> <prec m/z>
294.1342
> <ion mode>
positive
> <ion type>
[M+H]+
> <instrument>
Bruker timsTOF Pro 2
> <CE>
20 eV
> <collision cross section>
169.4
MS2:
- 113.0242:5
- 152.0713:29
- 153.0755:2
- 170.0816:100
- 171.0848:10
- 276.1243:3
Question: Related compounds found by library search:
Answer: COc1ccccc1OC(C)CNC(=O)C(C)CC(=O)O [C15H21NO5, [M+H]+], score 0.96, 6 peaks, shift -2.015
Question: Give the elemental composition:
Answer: C15H19NO5
Question: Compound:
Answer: 2-{[2-(3-methoxyphenoxy)propyl]carbamoyl}cyclopropane-1-carboxylic acid
Question: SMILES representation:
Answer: COc1cccc(OC(C)CNC(=O)C2CC2C(=O)O)c1
